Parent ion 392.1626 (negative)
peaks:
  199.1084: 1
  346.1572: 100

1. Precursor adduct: [M+HCOO]-
2. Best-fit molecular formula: C18H22FN3O3
3. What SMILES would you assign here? OCC1CCN(C(=O)C(Cc2c[nH]c3cc(F)ccc23)NC(C)=O)C1
4. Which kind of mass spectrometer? Orbitrap ID-X
5. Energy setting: NCE 15
